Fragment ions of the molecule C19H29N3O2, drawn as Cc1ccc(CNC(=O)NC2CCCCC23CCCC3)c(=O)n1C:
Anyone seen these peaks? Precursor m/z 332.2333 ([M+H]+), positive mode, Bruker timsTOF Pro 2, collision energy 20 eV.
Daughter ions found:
136.0765;999 C8H10NO+
153.1032;370 C8H13N2O+
154.1601;58 C10H20N+
179.0825;163 C9H11N2O2+
332.2345;150 C19H30N3O2+
